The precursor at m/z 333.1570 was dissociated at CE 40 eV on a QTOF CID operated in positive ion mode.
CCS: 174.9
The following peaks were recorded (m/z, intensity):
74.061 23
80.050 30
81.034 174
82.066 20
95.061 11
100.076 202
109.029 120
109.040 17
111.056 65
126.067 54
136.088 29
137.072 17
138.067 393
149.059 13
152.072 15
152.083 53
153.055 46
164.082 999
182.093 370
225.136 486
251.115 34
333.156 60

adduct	[M+H]+
neutral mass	332.1485
precursor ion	C16H21N4O4+
fragments	225.136 C10H17N4O2+, 164.082 C8H10N3O+, 138.067 C6H8N3O+
diagnostic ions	100.076 = methylene-morpholinium
formula	C16H20N4O4
rdbe	9
groups	amide, aniline nitrogen, morpholine, furan
name	3-[({4-[2-(furan-3-yl)acetyl]morpholin-2-yl}methyl)amino]-1-methyl-1,2-dihydropyrazin-2-one
smiles	c1cn(C)c(=O)c(NCC2CN(C(=O)Cc3ccoc3)CCO2)n1
